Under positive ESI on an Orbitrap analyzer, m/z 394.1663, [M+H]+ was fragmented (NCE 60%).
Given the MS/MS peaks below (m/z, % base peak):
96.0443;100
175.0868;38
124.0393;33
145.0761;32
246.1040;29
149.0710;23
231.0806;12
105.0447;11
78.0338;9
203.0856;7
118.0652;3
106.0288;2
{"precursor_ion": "C21H21FN5O2+", "formula": "C21H20FN5O2", "rdbe": "14", "smiles": "COc1ccc(-c2ncnc(N3CCN(C(=O)c4ccccn4)CC3)c2F)cc1"}
